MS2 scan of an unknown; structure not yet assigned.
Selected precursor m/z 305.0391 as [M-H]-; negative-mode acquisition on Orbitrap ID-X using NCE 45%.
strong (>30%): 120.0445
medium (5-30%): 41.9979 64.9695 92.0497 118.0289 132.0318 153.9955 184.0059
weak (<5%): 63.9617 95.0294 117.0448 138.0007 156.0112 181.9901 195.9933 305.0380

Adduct [M-H]- -> M = 305.0391 + 1.0073 = 306.0464 Da
Formula: C14H11FN2O3S, -3.5 ppm, RDBE 10 (one of 37 candidates at 5 ppm).
Reading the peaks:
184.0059 C7H6NO3S-, loss of C7H4FN
132.0318 C7H4N2O-, loss of C7H6FO2S
120.0445 C7H6NO-, loss of C7H4FNO2S
118.0289 C7H4NO-, loss of C7H6FNO2S
92.0497 C6H6N-, loss of C8H4FNO3S
64.9695 HO2S-, loss of C14H9FN2O
41.9979 CNO-, loss of C13H10FNO2S; cyanate
Compound: 2-[(4-fluorophenyl)methyl]-3,4-dihydro-2H-1lambda6,2,4-benzothiadiazine-1,1,3-trione. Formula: C14H11FN2O3S. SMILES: O=C1Nc2ccccc2S(=O)(=O)N1Cc1ccc(F)cc1.
